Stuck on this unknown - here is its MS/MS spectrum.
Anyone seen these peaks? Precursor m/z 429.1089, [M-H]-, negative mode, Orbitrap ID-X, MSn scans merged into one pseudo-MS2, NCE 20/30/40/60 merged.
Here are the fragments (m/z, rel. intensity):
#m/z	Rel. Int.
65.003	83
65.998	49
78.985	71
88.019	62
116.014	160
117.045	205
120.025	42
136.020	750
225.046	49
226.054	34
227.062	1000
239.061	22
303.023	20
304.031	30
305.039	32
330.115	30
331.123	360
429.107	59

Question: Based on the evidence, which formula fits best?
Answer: C22H20F2N2O3S
Question: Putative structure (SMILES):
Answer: Cc1ccccc1CN(c1ccc(C(=O)Nc2ccc(F)cc2F)cc1)S(C)(=O)=O
